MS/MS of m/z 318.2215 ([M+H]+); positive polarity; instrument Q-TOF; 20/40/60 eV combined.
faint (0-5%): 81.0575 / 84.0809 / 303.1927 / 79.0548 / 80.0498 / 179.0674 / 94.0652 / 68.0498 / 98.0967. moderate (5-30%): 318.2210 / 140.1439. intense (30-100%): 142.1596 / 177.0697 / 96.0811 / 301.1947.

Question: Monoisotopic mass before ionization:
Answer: 317.2137
Question: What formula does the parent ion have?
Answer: C15H32N3O2S+
Question: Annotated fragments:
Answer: 301.1947 C15H29N2O2S+; 142.1596 C9H20N+; 96.0811 C6H10N+
Question: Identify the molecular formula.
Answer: C15H31N3O2S
Question: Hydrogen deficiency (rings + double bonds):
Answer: 2
Question: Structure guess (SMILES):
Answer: CC(C)(C)C1CCN(S(=O)(=O)N2CCC(CN)CC2)CC1
Question: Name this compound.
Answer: 1-{1-[(4-tert-butylpiperidin-1-yl)sulfonyl]piperidin-4-yl}methanamine
